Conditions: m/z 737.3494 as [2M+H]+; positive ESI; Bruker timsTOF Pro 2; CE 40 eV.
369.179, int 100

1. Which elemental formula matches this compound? C19H23F3N2O2
2. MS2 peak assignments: 369.179 C19H24F3N2O2+
3. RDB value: 8
